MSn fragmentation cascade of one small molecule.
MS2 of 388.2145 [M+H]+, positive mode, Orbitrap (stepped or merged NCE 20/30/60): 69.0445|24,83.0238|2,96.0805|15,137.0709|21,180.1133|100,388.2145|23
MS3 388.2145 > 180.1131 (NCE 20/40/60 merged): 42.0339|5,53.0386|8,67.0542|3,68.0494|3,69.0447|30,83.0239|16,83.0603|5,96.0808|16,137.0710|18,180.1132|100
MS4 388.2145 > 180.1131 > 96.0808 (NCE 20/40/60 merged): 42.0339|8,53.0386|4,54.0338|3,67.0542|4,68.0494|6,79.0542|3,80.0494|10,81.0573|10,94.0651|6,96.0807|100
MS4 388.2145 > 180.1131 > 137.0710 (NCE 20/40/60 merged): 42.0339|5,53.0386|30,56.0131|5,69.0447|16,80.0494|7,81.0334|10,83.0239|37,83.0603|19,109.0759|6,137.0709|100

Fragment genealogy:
C20H27FN5O2+ -(C11H13FN2O)-> C9H14N3O+ -(C3H4N2O)-> C6H10N+
C20H27FN5O2+ -(C11H13FN2O)-> C9H14N3O+ -(C2H5N)-> C7H9N2O+
Elemental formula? C20H26FN5O2
Suggested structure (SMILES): Cc1noc(C2CCN(CC(=O)N3CCN(c4ccccc4F)CC3)CC2)n1
